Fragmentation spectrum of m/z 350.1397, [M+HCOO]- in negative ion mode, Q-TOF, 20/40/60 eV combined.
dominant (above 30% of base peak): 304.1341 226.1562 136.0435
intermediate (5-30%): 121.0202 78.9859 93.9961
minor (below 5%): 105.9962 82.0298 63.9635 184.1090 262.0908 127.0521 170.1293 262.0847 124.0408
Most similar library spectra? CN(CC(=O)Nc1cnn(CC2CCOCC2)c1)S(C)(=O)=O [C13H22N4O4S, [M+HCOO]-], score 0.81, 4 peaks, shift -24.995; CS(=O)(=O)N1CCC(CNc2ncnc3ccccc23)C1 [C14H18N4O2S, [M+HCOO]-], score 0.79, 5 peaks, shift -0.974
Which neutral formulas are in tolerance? C12H23N3O4S (+1.9 ppm), C13H16FN7O (+4.8 ppm), C13H24FN3S2 (+6.3 ppm); 29 CHNOPSFCl formulas within 10 ppm
Candidate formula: C12H23N3O4S
Which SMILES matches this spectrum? CC(C)N(CCCNC(=O)C1CCC(=O)N1)S(C)(=O)=O
